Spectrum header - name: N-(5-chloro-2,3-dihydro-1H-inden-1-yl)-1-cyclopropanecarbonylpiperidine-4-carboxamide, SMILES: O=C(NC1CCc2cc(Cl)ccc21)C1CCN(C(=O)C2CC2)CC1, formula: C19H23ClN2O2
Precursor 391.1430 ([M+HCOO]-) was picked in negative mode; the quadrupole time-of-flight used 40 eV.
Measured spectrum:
   mass/charge      rel. int.     annotation
        84.046             12        C4H6NO-
       149.016            100        C9H6Cl-
       152.107             23       C9H14NO-
       195.113             40    C10H15N2O2-
       260.081              3
       291.084              3
       345.137             79  C19H22ClN2O2-
CCS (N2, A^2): 201.4
